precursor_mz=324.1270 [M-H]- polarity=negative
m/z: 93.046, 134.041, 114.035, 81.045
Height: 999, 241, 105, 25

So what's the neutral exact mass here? 325.1339
Formula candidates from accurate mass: C17H16FN5O (+1.2 ppm), C18H25Cl2N (-6.5 ppm), C11H20F5NO4 (+9.3 ppm), C14H26ClFNO2P (-9.5 ppm); 39 CHNOPSFCl formulas within 10 ppm
What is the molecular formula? C17H16FN5O
For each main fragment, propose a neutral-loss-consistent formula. 93.046 C5H5N2-
Going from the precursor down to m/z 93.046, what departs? C12H10FN3O
Molecular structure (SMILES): Cc1nnccc1C(=O)NCCc1ccn(-c2ccc(F)cc2)n1
Which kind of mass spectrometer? Bruker timsTOF Pro 2
Which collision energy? 60 eV
CCS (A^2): 184.8
